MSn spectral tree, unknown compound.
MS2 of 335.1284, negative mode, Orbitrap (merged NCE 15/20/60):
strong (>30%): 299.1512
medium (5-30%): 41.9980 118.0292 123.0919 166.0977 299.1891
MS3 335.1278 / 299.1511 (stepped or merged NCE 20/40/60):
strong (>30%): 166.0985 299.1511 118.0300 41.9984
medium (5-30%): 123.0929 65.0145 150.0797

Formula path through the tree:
C16H20ClN4O2-, minus ClH gives C16H19N4O2-
Adduct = [M+Cl]-
Formula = C16H20N4O2
Smiles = COc1ccc(C=NNC(=O)c2cc(C(C)(C)C)[nH]n2)cc1
